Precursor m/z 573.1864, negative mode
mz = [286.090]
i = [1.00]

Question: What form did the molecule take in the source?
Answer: [2M-H]-
Question: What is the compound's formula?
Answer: C13H15F2NO4
Question: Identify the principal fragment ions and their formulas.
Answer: 286.090 C13H14F2NO4-
Question: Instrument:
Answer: Bruker timsTOF Pro 2
Question: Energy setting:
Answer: 20 eV
Question: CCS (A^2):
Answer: 219.8
